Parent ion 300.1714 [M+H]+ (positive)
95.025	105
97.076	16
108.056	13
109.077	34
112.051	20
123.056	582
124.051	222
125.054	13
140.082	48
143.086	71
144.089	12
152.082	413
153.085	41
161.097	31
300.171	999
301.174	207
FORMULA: C17H21N3O2
SMILES: CCn1nccc1C(=O)NCC1CCOC1c1ccccc1
INSTRUMENT: Bruker timsTOF Pro 2
COLLISION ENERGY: 20 eV
CCS: 172.7
